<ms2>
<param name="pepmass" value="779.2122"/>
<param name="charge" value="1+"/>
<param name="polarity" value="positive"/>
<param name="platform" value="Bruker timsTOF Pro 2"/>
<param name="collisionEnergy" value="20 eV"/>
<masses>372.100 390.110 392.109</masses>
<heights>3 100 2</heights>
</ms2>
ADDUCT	[2M+H]+
FORMULA	C16H18F3N3O3S
